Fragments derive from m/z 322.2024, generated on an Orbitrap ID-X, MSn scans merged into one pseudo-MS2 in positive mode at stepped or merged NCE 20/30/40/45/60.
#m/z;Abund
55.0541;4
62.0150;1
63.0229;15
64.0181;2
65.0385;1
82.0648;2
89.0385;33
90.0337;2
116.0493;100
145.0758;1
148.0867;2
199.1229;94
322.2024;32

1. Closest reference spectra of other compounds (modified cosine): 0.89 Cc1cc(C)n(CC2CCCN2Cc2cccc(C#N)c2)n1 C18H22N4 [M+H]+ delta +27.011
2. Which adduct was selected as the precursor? [M+H]+
3. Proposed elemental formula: C19H23N5
4. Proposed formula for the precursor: C19H24N5+
5. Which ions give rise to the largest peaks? 199.1229 C13H15N2+; 116.0493 C8H6N+; 89.0385 C7H5+
6. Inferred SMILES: Cc1cnc(N(C)C2CCCN(Cc3cccc(C#N)c3)C2)nc1
